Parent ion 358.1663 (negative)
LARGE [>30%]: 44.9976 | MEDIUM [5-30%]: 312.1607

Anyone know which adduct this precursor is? [M+HCOO]-
Formula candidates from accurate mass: C11H25ClFN5O2 (+0.1 ppm), C19H23NO3 (+1.0 ppm), C17H25F2NS (+1.7 ppm); 14 CHNOPSFCl formulas within 5 ppm
Formula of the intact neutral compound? C19H23NO3
Identify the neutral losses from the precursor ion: CH2O2 (formic acid from the adduct) to 312.1607
Which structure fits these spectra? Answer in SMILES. COc1ccc(CCC(=O)NCC(C)(O)c2ccccc2)cc1
MS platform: Orbitrap ID-X
Which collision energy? NCE 20%
